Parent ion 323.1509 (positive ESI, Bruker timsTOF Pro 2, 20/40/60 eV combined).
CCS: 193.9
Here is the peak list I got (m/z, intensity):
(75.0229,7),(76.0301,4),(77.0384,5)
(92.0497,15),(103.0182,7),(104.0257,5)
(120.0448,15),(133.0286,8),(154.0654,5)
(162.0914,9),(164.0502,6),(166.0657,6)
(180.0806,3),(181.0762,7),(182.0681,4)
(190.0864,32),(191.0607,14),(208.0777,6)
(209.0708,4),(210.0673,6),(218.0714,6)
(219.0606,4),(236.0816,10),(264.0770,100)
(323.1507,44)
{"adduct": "[M+H]+", "formula": "C18H18N4O2", "smiles": "CCCNC(=O)c1cccc(C(=O)Nc2cccc3cn[nH]c23)c1"}
